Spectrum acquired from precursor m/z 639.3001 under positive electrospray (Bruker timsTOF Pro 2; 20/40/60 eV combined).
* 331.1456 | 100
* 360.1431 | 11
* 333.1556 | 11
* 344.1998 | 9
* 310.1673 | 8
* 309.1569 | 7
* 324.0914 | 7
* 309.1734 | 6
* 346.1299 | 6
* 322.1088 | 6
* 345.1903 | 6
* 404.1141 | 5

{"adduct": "[2M+Na]+", "formula": "C16H24N2O2S"}
